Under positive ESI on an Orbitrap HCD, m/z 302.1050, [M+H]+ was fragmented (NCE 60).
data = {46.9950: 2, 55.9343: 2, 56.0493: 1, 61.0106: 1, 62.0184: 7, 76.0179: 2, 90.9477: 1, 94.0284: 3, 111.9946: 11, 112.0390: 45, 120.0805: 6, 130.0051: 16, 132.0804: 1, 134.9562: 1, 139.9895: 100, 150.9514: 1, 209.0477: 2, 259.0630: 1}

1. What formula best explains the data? C16H16ClN3O
2. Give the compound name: 1-(2-CHLORONICOTINOYL)-4-PHENYLPIPERAZINE
3. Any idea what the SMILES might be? O=C(c1cccnc1Cl)N1CCN(c2ccccc2)CC1
